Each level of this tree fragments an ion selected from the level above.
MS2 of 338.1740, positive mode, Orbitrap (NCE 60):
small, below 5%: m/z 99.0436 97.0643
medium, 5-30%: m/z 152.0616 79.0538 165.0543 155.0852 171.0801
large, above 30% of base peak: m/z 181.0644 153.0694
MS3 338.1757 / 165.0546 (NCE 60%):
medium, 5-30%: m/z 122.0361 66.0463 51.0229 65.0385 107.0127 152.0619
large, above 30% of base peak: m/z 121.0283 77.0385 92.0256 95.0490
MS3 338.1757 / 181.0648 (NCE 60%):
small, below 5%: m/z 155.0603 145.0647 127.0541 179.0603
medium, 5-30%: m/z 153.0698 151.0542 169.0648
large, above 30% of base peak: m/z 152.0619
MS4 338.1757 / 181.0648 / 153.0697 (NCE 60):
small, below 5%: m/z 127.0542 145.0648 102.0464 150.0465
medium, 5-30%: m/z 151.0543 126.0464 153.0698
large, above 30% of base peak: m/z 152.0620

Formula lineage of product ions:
C21H24NO3+, minus C12H15N gives C9H9O3+
C21H24NO3+, minus C8H15NO2 gives C13H9O+, minus CO gives C12H9+
ADDUCT: [M+H]+
FORMULA: C21H23NO3
SMILES: O1CCOC2CCC(NC(=O)c3ccc(-c4ccccc4)cc3)CC12
